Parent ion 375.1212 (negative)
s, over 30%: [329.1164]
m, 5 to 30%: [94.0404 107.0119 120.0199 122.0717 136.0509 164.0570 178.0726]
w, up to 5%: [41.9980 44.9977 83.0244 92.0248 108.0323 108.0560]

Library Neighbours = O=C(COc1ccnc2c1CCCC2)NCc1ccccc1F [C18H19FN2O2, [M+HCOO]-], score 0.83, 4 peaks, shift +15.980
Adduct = [M+HCOO]-
Neutral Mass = 330.1241
Candidate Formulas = C10H18N8O3S (+2.2 ppm), C15H15FN6O2 (-3.2 ppm), C16H24FO2PS (+3.4 ppm); 32 CHNOPSFCl formulas within 5 ppm
Formula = C15H15FN6O2
Precursor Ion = C16H16FN6O4-
Fragments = 329.1164 C15H14FN6O2-, 178.0726 C7H8N5O-, 164.0570 C6H6N5O-
Neutral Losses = CH2O2 (formic acid from the adduct) to 329.1164
Smiles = CCn1nnc2c(=O)n(CC(=O)NCc3ccc(F)cc3)cnc21
Instrument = Orbitrap ID-X
Collision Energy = merged NCE 15/20/60
